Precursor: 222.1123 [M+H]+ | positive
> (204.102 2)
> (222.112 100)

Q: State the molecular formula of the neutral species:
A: C12H15NO3
Q: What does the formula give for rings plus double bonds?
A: 6
Q: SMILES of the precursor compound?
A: CC1(C)CCc2[nH]c(=O)c(C(=O)O)cc2C1
Q: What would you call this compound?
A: 6,6-dimethyl-2-oxo-1,2,5,6,7,8-hexahydroquinoline-3-carboxylic acid
Q: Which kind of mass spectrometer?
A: Orbitrap ID-X
Q: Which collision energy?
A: 20% (normalized)
